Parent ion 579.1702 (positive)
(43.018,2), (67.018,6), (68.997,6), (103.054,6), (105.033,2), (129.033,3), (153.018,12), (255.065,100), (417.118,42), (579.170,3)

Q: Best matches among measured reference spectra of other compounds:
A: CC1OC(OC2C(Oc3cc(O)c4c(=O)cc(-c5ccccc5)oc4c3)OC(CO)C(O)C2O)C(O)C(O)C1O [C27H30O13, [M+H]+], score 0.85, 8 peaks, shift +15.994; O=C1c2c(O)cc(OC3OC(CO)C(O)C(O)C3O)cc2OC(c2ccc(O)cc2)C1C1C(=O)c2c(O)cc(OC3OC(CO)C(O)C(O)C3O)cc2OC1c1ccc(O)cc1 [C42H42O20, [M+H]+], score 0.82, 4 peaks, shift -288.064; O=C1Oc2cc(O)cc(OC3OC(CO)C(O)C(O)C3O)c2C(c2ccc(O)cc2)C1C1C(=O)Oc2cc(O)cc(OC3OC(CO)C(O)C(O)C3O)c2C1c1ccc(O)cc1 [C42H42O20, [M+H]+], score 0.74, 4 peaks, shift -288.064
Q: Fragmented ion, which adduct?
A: [M+H]+
Q: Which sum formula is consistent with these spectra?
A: C27H30O14
Q: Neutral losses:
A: C6H10O5 (an anhydrohexose) to 417.118
Q: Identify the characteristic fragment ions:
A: 153.018 = flavonoid A-ring RDA ion (1,3A+)
Q: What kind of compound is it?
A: Phenylpropanoids and polyketides / Flavonoids
Q: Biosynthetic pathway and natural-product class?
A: Shikimates and Phenylpropanoids; Flavonoids
Q: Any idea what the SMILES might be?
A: O=c1cc(-c2ccccc2)oc2cc(OC3OC(COC4OC(CO)C(O)C(O)C4O)C(O)C(O)C3O)cc(O)c12
Q: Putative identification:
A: Chrysin 7-O-beta-gentiobioside
Q: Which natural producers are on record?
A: Spartium junceum
Q: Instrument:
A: Orbitrap ID-X, MSn scans merged into one pseudo-MS2
Q: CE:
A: NCE 15/20/40/60 merged
